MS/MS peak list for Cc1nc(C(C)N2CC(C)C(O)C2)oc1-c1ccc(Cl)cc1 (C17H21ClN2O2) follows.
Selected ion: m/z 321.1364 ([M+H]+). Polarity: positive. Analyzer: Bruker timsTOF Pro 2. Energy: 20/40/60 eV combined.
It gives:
strong (>30%): 128.107 220.053
medium (5-30%): 116.062 151.031 115.054 110.097
weak (<5%): 102.092 321.136
